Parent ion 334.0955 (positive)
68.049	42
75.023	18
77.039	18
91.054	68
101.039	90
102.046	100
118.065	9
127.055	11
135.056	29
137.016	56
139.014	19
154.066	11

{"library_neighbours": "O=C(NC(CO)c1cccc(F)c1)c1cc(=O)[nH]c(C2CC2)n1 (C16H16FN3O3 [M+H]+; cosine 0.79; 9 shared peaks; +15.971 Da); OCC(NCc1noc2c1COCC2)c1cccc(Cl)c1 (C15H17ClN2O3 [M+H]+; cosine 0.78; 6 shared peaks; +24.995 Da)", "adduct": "[M+H]+", "formula": "C16H16ClN3O3", "fragments": "137.016 C8H6Cl+, 135.056 C7H7N2O+, 102.046 C8H6+, 101.039 C8H5+, 91.054 C7H7+", "groups": "amide, alcohol, benzene ring, pyrimidine, aryl chloride", "smiles": "c1(=O)cc(C(=O)NC(CO)c2cccc(Cl)c2)nc(C2CC2)[nH]1", "name": "N-[1-(3-chlorophenyl)-2-hydroxyethyl]-2-cyclopropyl-6-oxo-1,6-dihydropyrimidine-4-carboxamide", "instrument": "Bruker timsTOF Pro 2", "collision_energy": "60 eV", "ccs": "186.0"}
